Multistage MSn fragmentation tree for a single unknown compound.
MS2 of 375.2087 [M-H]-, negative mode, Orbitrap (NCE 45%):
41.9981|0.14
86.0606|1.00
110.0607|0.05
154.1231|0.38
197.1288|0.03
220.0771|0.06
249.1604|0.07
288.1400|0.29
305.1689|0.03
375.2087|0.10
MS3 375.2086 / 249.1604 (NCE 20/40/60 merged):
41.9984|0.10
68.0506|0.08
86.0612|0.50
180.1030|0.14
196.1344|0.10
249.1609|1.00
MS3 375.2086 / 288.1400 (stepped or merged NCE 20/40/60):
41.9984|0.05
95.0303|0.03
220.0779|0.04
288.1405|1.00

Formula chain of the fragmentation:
C21H28FN2O3-, minus C7H7FO gives C14H21N2O2-
C21H28FN2O3-, minus C4H9NO gives C17H19FNO2-
FORMULA: C21H29FN2O3
SMILES: CC(C)C(=O)N1CCC(C(=O)NC2(c3ccc(F)cc3)CCOCC2)CC1
